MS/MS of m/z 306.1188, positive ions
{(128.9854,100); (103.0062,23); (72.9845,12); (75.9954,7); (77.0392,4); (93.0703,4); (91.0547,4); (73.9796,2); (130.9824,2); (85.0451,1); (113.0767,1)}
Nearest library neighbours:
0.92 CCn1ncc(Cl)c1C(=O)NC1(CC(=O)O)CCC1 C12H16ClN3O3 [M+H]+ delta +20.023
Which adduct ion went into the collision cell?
[M+H]+
Give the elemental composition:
C13H18ClF2N3O
Give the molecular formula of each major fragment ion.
128.9854 C4H2ClN2O+, 103.0062 C3H4ClN2+, 93.0703 C7H9+, 91.0547 C7H7+
Proposed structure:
CCn1ncc(Cl)c1C(=O)NC1(C(F)F)CCCCC1
Instrument:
Bruker timsTOF Pro 2
Energy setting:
60 eV
CCS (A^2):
168.4
